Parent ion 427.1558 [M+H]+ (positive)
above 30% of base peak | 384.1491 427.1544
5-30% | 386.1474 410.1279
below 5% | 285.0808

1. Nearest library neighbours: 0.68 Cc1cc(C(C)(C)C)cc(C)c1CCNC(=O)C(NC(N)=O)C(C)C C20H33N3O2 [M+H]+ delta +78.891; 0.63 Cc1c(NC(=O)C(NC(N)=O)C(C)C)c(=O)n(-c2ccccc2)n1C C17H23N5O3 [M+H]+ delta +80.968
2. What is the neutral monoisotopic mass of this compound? 426.1474
3. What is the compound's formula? C20H22N6O3S
4. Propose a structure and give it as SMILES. c1(-n2c(SC(C(=O)NC(N)=O)C(C)C)nnc2-c2ccncc2)ccc(OC)cc1
5. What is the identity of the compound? (2-{[4-(4-methoxyphenyl)-5-(pyridin-4-yl)-4H-1,2,4-triazol-3-yl]sulfanyl}-3-methylbutanoyl)urea
6. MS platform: Bruker timsTOF Pro 2
7. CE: 20 eV
8. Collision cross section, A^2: 207.1
